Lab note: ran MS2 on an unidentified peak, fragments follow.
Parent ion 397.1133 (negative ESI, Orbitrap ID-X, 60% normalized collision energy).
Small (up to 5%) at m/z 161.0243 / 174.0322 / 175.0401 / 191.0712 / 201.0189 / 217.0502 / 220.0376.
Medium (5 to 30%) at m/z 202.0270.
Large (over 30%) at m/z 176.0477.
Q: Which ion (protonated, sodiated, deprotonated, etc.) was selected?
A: [M-H]-
Q: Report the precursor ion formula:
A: C18H21O10-
Q: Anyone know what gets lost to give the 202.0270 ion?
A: C7H15O6
Q: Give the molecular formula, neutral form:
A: C18H22O10
Q: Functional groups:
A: carboxylic acid; alcohol; methoxy; glycoside; benzene ring; furan
Q: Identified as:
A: Cnidioside B
Q: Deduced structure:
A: COc1c(OC2OC(CO)C(O)C(O)C2O)c(CCC(=O)O)cc2ccoc12
